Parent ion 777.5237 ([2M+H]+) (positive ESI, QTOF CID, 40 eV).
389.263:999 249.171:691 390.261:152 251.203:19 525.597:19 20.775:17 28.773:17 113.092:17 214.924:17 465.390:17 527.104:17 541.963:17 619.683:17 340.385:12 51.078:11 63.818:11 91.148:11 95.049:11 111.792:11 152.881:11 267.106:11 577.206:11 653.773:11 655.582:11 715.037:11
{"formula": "C20H32N6O2", "fragments": "249.171 C13H21N4O+", "smiles": "O=C(NC1CCCCNC1)N1CCC(c2nccc(N3CCOCC3)n2)CC1"}
